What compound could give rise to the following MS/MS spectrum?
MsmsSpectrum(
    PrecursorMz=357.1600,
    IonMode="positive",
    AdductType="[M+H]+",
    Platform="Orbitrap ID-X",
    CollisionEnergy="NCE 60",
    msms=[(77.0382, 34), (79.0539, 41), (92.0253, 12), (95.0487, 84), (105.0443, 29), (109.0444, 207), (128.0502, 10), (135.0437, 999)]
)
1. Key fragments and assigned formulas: 135.0437 C8H7O2+; 109.0444 C7H6F+; 95.0487 C6H7O+; 79.0539 C6H7+; 77.0382 C6H5+
2. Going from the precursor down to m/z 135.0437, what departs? C12H15FN2O
3. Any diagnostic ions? 135.0437 = methylenedioxybenzyl or methoxybenzoyl, 109.0444 = fluorobenzyl, 77.0382 = phenyl
4. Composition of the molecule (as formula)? C20H21FN2O3
5. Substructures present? amide; lactam; methoxy; benzene ring; aryl fluoride
6. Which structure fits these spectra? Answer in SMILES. COc1ccccc1C(=O)NCC1CC(=O)N(Cc2ccc(F)cc2)C1
